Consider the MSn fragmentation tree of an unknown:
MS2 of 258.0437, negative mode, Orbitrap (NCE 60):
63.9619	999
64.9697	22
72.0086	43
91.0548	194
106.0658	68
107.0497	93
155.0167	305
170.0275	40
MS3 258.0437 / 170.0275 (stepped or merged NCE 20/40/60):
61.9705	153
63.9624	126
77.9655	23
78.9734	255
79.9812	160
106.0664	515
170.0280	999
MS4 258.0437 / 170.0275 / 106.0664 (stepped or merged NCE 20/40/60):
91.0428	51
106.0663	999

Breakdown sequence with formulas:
C10H12NO5S-, minus C3H4O3 gives C7H8NO2S-
1. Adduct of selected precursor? [M-H]-
2. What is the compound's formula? C10H13NO5S
3. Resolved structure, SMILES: Cc1cccc(S(=O)(=O)NC(CO)C(=O)O)c1
